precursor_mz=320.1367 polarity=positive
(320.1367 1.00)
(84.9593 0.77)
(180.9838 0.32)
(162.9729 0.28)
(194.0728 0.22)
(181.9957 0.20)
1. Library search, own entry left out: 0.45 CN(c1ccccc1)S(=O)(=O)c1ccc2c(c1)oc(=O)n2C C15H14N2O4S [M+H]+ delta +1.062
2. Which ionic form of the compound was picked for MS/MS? [M+Na]+
3. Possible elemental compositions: C17H19N3O2 (-0.8 ppm), C9H23N5O4S (+1.4 ppm), C9H21ClFN7O (-1.8 ppm); 12 CHNOPSFCl formulas within 5 ppm
4. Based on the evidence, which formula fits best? C17H19N3O2
5. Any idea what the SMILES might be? COC(=O)c1cc(C)nc(N2CCC(c3ccccc3)C2)n1
6. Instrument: Orbitrap ID-X
7. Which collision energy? stepped or merged NCE 20/30/60
